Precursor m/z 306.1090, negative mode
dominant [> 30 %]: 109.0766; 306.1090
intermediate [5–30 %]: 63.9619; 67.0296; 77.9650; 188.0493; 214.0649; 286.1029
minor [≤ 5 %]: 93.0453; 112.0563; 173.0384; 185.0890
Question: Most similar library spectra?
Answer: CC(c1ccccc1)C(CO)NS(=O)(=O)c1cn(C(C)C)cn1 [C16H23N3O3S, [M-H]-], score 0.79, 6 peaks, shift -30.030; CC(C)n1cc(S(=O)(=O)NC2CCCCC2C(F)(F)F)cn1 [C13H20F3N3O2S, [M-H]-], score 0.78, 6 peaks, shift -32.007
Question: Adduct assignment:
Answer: [M-H]-
Question: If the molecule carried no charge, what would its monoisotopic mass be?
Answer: 307.1166
Question: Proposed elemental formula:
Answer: C12H19F2N3O2S
Question: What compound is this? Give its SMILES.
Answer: CC(C)n1cc(S(=O)(=O)NC2CCC(F)(F)CC2)cn1
Question: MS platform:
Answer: Orbitrap ID-X
Question: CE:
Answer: NCE 20/45/60 merged
